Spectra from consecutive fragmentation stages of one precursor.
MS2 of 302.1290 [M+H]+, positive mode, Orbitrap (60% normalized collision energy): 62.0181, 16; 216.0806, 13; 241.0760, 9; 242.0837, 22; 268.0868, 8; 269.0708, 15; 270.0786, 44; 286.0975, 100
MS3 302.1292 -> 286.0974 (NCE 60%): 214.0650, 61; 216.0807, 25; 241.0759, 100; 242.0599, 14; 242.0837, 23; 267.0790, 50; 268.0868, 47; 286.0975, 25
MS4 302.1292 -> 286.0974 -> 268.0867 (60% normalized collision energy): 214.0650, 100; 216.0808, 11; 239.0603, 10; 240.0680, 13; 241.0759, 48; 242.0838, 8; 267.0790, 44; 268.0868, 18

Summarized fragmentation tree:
C19H16N3O+ -(CH4)-> C18H12N3O+ -(H2O)-> C18H10N3+
{"formula": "C19H15N3O", "smiles": "COc1nc(N)c(C#N)c(-c2ccccc2)c1-c1ccccc1"}
